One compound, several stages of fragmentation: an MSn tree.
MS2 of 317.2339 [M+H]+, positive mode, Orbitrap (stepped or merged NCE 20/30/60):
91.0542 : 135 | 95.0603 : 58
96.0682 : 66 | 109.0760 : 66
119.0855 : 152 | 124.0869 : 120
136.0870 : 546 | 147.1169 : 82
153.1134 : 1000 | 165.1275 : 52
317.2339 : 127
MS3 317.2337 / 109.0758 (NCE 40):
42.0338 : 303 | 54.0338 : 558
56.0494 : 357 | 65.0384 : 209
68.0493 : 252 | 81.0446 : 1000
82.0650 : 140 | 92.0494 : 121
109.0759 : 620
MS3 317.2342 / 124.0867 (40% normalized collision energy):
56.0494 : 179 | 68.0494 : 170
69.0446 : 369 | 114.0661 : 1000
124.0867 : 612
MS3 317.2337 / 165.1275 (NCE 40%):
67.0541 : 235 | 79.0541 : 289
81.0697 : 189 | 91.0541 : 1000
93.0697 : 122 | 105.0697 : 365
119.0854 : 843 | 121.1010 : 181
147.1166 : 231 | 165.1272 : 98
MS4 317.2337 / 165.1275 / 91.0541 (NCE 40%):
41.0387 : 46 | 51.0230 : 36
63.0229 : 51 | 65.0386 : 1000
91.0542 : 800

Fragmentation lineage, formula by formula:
C18H29N4O+, minus C12H19NO gives C6H10N3+
C18H29N4O+, minus C7H12N4 gives C11H17O+
1. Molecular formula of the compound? C18H28N4O
2. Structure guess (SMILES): Cn1nc(C2CC2)nc1CNC1(CO)C2CC3CC(C2)CC1C3
